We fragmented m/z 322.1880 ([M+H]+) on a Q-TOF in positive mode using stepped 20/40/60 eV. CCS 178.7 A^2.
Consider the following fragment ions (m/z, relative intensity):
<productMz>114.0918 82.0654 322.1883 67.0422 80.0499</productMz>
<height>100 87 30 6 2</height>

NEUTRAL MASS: 321.1801
FORMULA: C15H23N5O3
SMILES: COC1CC(C(=O)N2CCN(c3cnn(C)c3)C(=O)C2)N(C)C1
